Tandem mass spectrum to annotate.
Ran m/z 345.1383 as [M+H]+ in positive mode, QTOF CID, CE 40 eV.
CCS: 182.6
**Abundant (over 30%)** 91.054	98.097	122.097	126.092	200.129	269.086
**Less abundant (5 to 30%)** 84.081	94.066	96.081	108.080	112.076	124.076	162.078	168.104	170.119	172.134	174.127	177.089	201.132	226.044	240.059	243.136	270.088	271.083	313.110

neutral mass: 344.1303
precursor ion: C16H23ClFN2O3+
fragments: 269.086 C13H15ClFN2O+, 200.129 C10H18NO3+, 172.134 C9H18NO2+, 126.092 C7H12NO+, 124.076 C7H10NO+, 122.097 C8H12N+, 98.097 C6H12N+, 96.081 C6H10N+
formula: C16H22ClFN2O3
rdbe: 6
groups: amide; alcohol; methoxy; tertiary amine; benzene ring; piperidine; aryl fluoride
smiles: COCC(O)CN1CCC(C(=O)Nc2ccc(F)c(Cl)c2)CC1
